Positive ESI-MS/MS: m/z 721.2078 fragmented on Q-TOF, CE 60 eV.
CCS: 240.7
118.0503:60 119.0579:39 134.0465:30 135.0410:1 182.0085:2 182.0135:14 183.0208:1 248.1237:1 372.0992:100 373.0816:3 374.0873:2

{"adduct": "[2M+Na]+", "neutral_mass": "349.1096", "formula": "C16H19N3O4S", "groups": "ester, methoxy, aniline nitrogen, sulfonamide, benzene ring, imidazole", "smiles": "COC(=O)c1ccc2c(c1)CCCN2S(=O)(=O)c1cn(C)c(C)n1"}
